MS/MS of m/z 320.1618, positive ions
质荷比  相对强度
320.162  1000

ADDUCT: [M+H]+
NEUTRAL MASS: 319.1545
CANDIDATE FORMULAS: C17H17N7 (-0.1 ppm), C11H24F3N3O2S (+1.2 ppm), C16H21N3O4 (+4.1 ppm), C14H23F2N3OS (+4.8 ppm); 16 CHNOPSFCl formulas within 5 ppm
FORMULA: C17H17N7
INSTRUMENT: Orbitrap ID-X
COLLISION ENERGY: NCE 20
